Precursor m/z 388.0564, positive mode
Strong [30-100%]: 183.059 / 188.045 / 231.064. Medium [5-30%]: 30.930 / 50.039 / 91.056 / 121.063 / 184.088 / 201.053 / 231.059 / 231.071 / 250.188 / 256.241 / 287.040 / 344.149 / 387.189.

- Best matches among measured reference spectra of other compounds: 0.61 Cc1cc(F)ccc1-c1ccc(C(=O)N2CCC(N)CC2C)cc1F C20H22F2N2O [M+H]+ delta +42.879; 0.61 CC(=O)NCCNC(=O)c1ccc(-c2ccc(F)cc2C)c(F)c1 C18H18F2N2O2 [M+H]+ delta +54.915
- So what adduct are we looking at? [M+H]+
- Give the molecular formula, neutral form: C16H19BrFNO4
- Can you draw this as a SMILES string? O=C(O)CN(C(=O)CCc1ccc(Br)cc1F)C1CCOCC1
- Proposed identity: 2-[3-(4-bromo-2-fluorophenyl)-N-(oxan-4-yl)propanamido]acetic acid
- Which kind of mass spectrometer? Bruker timsTOF Pro 2
- CE: stepped 20/40/60 eV
- Collision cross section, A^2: 197.8
